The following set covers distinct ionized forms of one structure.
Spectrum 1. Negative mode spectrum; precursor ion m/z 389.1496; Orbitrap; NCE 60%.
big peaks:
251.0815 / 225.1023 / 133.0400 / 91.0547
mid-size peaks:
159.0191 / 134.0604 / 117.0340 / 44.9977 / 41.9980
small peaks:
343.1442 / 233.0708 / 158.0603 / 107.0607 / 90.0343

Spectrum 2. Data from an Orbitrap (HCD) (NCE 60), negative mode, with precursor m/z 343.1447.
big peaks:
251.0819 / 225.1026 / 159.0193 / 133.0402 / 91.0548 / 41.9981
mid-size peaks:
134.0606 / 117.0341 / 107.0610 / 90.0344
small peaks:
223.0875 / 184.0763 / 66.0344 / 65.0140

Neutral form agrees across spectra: 344.1514 from 389.1496 as [M+HCOO]-; 344.1520 from 343.1447 as [M-H]-.
Empirical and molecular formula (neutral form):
C22H20N2O2
List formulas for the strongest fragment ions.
from the [M-H]- precursor, 251.0819 C15H11N2O2-; 225.1026 C14H13N2O-; 133.0402 C7H5N2O-; 91.0548 C7H7-; 41.9981 CNO-
Annotated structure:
Cc1ccccc1C(=O)Nc1cccc(NC(=O)Cc2ccccc2)c1
